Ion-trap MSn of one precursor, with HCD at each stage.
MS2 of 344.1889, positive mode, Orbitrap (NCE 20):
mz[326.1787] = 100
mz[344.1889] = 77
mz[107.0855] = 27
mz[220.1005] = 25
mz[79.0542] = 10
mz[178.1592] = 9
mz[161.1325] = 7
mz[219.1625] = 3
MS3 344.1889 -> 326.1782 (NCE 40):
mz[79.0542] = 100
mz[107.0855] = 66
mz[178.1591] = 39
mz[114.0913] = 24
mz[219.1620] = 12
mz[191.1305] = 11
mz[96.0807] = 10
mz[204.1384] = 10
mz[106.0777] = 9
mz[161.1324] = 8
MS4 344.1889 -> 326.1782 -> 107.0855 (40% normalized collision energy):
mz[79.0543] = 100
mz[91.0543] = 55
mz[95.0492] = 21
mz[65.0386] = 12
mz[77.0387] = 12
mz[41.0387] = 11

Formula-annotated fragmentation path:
C17H30NO4S+ -(H2O)-> C17H28NO3S+ -(C9H17NO3S)-> C8H11+
Adduct: [M+H]+
Formula: C17H29NO4S
Smiles: CC(C)S(=O)(=O)CC(=O)N1CC(C)(C)OC2(CC3CCC2C3)C1
